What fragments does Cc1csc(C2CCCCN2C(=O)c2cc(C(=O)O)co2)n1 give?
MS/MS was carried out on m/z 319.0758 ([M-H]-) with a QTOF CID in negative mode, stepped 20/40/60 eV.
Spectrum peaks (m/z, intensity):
| m/z | rel. int. | ion |
|---|---|---|
| 98.007 | 14 | C4H4NS- |
| 148.077 | 3 | C9H10NO- |
| 160.041 | 2 | C9H6NO2- |
| 163.063 | 3 | C9H9NO2- |
| 176.072 | 17 | C10H10NO2- |
| 185.072 | 4 |  |
| 188.072 | 8 | C11H10NO2- |
| 213.103 | 3 |  |
| 241.098 | 20 |  |
| 247.091 | 3 | C13H15N2OS- |
| 275.087 | 100 | C14H15N2O2S- |
| 319.077 | 8 | C15H15N2O4S- |
CCS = 187.2
